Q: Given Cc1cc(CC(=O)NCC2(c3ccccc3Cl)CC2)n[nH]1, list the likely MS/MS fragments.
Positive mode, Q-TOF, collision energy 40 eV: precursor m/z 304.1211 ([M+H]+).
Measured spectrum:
95.061 100 [C5H7N2+];
115.054 10 [C9H7+];
123.056 26 [C6H7N2O+];
125.016 26 [C7H6Cl+];
128.062 12 [C10H8+];
129.070 49 [C10H9+];
130.078 86 [C10H10+];
137.016 11 [C8H6Cl+];
165.047 19 [C10H10Cl+];
182.074 5 [C10H13ClN+]
CCS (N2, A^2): 172.0
